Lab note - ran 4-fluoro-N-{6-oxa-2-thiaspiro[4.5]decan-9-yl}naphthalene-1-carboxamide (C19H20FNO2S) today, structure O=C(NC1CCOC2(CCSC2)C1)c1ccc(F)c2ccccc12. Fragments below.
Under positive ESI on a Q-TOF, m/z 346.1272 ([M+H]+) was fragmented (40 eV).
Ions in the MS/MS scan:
[93.071 (0.042), 97.012 (0.023), 105.071 (0.068), 111.027 (0.021), 145.046 (0.216), 147.061 (0.057), 173.040 (1.000), 190.067 (0.056)]
